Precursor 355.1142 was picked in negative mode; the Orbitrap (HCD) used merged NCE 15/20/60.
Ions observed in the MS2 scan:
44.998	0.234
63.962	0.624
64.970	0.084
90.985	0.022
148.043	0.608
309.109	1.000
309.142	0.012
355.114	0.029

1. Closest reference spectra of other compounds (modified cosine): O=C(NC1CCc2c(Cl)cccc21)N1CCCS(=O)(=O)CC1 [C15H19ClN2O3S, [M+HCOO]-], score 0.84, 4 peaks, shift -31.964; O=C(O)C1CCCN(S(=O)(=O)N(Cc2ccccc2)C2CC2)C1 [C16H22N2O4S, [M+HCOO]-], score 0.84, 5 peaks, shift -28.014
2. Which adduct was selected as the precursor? [M+HCOO]-
3. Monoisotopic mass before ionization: 310.1163
4. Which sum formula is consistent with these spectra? C12H20F2N2O3S
5. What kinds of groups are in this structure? sulfone, urea
6. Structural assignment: O=C(NC1CCC(F)(F)CC1)N1CCCS(=O)(=O)CC1
